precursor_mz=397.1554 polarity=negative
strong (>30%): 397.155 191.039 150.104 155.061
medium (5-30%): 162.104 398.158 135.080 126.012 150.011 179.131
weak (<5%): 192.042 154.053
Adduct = [M-H]-
Neutral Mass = 398.1622
Candidate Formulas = C20H23ClN6O (+1.2 ppm), C19H27ClF4O2 (-2.2 ppm), C17H26F4N2O2S (-6.1 ppm), C15H25F3N4O3S (+6.9 ppm); 121 CHNOPSFCl formulas within 10 ppm
Formula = C20H23ClN6O
Fragments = 191.039 C10H8ClN2-, 155.061 C10H7N2-, 150.104 C8H12N3-
Smiles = CCc1nc(C2CCN(C(=O)c3cc(C)n(-c4ccccc4Cl)n3)CC2)n[nH]1
Instrument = Bruker timsTOF Pro 2
Collision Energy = 40 eV
Ccs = 211.6
